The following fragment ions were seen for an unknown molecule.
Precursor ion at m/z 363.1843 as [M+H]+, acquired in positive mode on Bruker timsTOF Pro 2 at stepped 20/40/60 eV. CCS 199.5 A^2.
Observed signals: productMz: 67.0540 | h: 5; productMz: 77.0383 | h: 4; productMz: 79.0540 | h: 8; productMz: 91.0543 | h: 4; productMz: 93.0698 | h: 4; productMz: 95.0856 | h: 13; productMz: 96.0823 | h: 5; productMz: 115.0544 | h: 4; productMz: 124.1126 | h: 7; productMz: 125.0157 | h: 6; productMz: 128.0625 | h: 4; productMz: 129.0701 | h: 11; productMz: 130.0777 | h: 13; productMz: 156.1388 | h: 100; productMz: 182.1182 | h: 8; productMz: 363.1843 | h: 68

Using [M+H]+, the arithmetic 363.1843 - 1.0073 gives 362.1770 Da for M.
Q: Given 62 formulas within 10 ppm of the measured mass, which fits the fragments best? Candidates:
C20H27ClN2O2 +2.5 ppm, 96%
C19H27N2O3P +3.0 ppm, 96%
C18H23FN4O3 +4.4 ppm, 94%
C20H27ClN2O2 or C19H27N2O3P? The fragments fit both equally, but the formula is C20H27ClN2O2 (+2.5 ppm, RDBE 8).
What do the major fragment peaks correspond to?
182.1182 C10H16NO2+, loss of C10H12ClN
156.1388 C9H18NO+, loss of C11H10ClNO
130.0777 C10H10+, loss of C10H18ClN2O2
129.0701 C10H9+, loss of C10H19ClN2O2
125.0157 C7H6Cl+, loss of C13H22N2O2; chlorobenzyl
124.1126 C8H14N+, loss of C12H14ClNO2
96.0823 C6H10N+, loss of C14H18ClNO2
95.0856 C7H11+, loss of C13H17ClN2O2
79.0540 C6H7+, loss of C14H21ClN2O2
Product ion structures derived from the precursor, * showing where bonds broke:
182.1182 *C(=O)N1CC(COC)(C2CCC2)C1
156.1388 *N1CC(COC)(C2CCC2)C1
130.0777 *c1cccc(C2CC(*)C2)c1
129.0701 *c1cccc(C2CC(*)C2)c1
Compound: COCC1(C2CCC2)CN(C(=O)NC2CC(c3cccc(Cl)c3)C2)C1; Formula: C20H27ClN2O2
